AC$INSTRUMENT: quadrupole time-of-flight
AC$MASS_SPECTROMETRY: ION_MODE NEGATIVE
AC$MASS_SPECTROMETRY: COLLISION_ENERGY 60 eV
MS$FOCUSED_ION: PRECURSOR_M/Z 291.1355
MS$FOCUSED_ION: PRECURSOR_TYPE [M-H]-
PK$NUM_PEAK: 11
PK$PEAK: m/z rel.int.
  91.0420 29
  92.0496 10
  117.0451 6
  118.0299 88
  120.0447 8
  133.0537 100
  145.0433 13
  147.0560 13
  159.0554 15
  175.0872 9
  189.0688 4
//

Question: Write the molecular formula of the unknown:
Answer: C15H20N2O4
Question: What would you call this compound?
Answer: ethyl 2-[1-(4-acetamidophenyl)-N-ethylformamido]acetate
Question: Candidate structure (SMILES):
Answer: CCOC(=O)CN(CC)C(=O)c1ccc(NC(C)=O)cc1
